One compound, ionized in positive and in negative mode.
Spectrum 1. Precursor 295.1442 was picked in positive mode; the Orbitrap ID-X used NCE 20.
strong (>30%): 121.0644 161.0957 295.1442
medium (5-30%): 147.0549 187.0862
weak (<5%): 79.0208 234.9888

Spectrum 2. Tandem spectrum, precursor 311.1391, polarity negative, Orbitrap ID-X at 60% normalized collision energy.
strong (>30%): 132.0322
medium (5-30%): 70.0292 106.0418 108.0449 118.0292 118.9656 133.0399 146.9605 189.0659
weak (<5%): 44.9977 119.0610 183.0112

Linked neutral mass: 312.1475 from 295.1442 as [M+H-H2O]+; 312.1464 from 311.1391 as [M-H]-
Question: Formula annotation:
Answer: C18H20N2O3
Question: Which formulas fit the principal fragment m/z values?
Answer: from the [M-H]- precursor, 189.0659 C10H9N2O2-, 133.0399 C7H5N2O-, 132.0322 C7H4N2O-, 118.0292 C7H4NO-, 106.0418 C7H6O-
Question: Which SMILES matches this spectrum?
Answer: COc1ccc(CC(C)(O)CNc2nc3ccccc3o2)cc1
